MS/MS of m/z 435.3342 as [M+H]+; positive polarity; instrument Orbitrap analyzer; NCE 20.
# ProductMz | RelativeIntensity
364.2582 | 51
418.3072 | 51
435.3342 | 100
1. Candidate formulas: C21H43FN4O4 (+0.2 ppm), C24H42N4O3 (+2.8 ppm), C22H39FN8 (-2.9 ppm), C22H44F2N4S (+3.3 ppm), C19H43ClN8O (+4.8 ppm); 11 CHNOPSFCl formulas within 5 ppm
2. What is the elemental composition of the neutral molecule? C24H42N4O3
3. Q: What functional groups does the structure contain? amide; phenol; primary amine; secondary amine; benzene ring; long alkyl chain
4. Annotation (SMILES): CCCC(=O)NC(Cc1ccc(O)cc1)C(=O)NCCCCCCCNCCCCN
5. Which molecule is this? Philanthotoxin-74
